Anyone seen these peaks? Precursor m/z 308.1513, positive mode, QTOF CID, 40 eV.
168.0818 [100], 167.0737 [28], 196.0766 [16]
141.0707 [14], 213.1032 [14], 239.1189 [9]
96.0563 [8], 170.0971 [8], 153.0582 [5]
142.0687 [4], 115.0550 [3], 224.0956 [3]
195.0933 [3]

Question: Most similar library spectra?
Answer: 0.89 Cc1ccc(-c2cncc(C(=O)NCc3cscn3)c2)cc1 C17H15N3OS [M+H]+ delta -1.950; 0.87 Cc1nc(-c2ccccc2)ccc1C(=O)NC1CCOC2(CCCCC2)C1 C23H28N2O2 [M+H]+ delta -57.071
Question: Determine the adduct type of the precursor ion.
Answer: [M+H]+
Question: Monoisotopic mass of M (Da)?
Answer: 307.1433
Question: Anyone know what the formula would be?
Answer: C17H17N5O
Question: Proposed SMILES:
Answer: c1cc(C)ccc1-c1cncc(C(=O)NC(C)c2nc[nH]n2)c1
